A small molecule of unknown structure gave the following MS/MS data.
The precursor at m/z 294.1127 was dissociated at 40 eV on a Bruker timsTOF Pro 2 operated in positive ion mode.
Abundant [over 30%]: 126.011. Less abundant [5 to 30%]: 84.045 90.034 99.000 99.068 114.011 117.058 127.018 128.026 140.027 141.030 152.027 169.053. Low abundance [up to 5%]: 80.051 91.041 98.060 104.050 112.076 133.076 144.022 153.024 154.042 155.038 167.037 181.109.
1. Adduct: [M+H]+
2. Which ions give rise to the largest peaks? 140.027 C7H7ClN+; 126.011 C6H5ClN+; 90.034 C6H4N+
3. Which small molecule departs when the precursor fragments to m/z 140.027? C6H10N4O
4. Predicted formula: C13H16ClN5O
5. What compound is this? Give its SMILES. Clc1cccnc1CN1CCOC(Cn2ccnn2)C1
6. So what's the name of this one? 4-[(3-chloropyridin-2-yl)methyl]-2-[(1H-1,2,3-triazol-1-yl)methyl]morpholine
